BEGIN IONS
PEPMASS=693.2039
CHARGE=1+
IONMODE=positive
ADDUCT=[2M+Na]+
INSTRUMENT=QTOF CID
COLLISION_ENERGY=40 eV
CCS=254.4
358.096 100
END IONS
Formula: C19H14FN3O2
Precursor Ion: C38H28F2N6NaO4+
Fragments: 358.096 C19H14FN3NaO2+
